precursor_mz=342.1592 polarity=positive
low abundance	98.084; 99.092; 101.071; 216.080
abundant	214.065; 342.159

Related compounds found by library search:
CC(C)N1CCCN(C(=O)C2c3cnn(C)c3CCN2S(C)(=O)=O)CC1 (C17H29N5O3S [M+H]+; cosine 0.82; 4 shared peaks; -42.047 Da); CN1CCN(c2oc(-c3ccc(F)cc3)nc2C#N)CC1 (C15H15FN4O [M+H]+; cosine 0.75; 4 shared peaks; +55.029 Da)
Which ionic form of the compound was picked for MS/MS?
[M+H]+
Neutral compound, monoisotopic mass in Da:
341.1522
Formula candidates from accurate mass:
C12H25F2N5S2 (-0.1 ppm), C14H23N5O3S (-0.7 ppm), C15H29Cl2NO3 (-1.5 ppm), C14H26ClF2N3S (+4.5 ppm); 21 CHNOPSFCl formulas within 5 ppm
Empirical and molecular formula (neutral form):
C14H23N5O3S
What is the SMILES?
CN1CCN(C(=O)C2c3cnn(C)c3CCN2S(C)(=O)=O)CC1
MS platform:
Orbitrap ID-X
Collision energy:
NCE 20%
